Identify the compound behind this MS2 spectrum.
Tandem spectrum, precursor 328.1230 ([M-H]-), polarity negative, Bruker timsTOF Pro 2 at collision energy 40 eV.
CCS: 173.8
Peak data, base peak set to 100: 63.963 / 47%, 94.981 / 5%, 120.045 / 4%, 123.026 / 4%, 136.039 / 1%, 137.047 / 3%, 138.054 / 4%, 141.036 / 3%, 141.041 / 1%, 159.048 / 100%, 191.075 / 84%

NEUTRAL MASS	329.1297
PRECURSOR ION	C15H22NO5S-
FRAGMENTS	191.075 C8H15O3S-; 159.048 C7H11O2S-; 63.963 O2S-
FORMULA	C15H23NO5S
RDBE	5
GROUPS	phenol; alcohol; methoxy; aniline nitrogen; sulfonamide; benzene ring
SMILES	COC(CS(=O)(=O)Nc1c(O)cccc1CO)C1CCCC1
